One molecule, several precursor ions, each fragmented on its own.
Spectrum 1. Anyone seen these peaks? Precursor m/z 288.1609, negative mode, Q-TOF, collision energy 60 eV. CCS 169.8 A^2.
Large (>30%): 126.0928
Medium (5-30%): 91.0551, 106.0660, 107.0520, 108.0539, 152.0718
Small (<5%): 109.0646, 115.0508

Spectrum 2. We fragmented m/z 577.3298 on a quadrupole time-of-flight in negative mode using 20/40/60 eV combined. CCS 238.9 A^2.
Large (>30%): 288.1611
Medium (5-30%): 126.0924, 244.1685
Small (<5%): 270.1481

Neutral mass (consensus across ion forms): 289.1682 from 288.1609 as [M-H]-; 289.1685 from 577.3298 as [2M-H]-
formula: C17H23NO3
fragments: from the [2M-H]- precursor, 288.1611 C17H22NO3-; 244.1685 C16H22NO-; 126.0924 C7H12NO-
smiles: Cc1ccccc1C(C)NC(=O)C1CCCC(C(=O)O)C1
